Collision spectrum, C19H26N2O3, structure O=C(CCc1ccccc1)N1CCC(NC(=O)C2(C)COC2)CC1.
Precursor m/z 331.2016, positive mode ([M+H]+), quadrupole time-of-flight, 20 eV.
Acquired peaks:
DOMINANT (over 30%):
199.145; 331.202
INTERMEDIATE (5 to 30%):
84.081; 105.070; 216.139
MINOR (up to 5%):
301.192
